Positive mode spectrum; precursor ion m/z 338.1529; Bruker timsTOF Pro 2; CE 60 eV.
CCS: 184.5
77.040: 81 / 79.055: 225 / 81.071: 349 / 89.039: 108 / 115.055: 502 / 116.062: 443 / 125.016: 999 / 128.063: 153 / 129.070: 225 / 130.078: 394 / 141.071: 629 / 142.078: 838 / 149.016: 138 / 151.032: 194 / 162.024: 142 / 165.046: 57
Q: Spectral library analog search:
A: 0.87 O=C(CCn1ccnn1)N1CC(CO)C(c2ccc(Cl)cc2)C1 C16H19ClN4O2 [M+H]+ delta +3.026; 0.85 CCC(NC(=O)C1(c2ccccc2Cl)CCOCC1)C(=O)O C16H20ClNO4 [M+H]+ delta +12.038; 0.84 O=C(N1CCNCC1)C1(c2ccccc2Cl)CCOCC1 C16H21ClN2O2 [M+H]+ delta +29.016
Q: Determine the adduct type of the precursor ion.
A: [M+H]+
Q: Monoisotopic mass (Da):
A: 337.1445
Q: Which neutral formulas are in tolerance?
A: C11H24ClN7OS (+1.4 ppm), C13H21F2N3O5 (+2.1 ppm), C18H24ClNO3 (+3.4 ppm), C11H18F3N7O2 (-5.3 ppm), C11H21ClFN7O2 (+8.0 ppm); 48 CHNOPSFCl formulas within 10 ppm
Q: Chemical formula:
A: C18H24ClNO3
Q: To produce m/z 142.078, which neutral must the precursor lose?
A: C7H15ClNO3
Q: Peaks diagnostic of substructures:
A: 125.016 = chlorobenzyl
Q: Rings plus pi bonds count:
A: 7
Q: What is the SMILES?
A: c1cc(C2CN(C(=O)C3(O)CCCCC3)CC2CO)ccc1Cl
